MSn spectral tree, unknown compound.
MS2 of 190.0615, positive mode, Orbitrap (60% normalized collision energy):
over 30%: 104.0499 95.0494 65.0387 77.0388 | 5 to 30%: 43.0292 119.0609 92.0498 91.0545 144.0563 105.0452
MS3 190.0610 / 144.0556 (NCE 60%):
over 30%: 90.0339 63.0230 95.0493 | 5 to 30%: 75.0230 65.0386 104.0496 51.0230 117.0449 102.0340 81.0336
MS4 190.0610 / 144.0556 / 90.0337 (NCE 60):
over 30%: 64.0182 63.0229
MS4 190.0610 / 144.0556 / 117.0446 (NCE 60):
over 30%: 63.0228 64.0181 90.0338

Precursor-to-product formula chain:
C9H8N3O2+, minus CH2O2 gives C8H6N3+, minus C2H2N2 gives C6H4N+
C9H8N3O2+, minus CH2O2 gives C8H6N3+, minus CHN gives C7H5N2+
adduct	[M+H]+
formula	C9H7N3O2
smiles	O=C(O)c1ccc(-c2ncn[nH]2)cc1
